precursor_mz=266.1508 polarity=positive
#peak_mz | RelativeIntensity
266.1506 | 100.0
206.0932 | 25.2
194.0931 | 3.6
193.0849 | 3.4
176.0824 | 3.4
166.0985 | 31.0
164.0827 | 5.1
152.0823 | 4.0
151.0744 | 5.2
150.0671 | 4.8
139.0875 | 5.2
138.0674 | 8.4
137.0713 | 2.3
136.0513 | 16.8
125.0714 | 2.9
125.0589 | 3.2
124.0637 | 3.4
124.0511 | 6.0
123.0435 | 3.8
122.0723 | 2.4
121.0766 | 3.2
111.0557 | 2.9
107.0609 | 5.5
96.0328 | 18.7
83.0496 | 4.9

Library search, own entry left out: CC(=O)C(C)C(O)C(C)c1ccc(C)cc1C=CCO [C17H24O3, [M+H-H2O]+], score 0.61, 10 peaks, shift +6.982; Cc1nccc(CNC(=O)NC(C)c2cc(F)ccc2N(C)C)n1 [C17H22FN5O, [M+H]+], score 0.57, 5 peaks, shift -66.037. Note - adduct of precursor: [M+H]+. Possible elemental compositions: C10H20FN3O4 (-1.0 ppm), C13H19N3O3 (+3.3 ppm), C11H21F2N3S (+4.1 ppm), C8H20ClN7O (+6.6 ppm); 11 CHNOPSFCl formulas within 10 ppm. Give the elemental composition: C13H19N3O3. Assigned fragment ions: 206.0932 C10H12N3O2+, 166.0985 C8H12N3O+, 96.0328 C4H4N2O+. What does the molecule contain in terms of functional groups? methoxy, morpholine, pyrimidine. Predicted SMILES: COc1cc(N2CC(C)OC3(CCOC3)C2)ncn1. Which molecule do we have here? 9-(6-methoxypyrimidin-4-yl)-7-methyl-2,6-dioxa-9-azaspiro[4.5]decane. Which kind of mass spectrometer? Bruker timsTOF Pro 2. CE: 40 eV. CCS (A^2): 160.8.
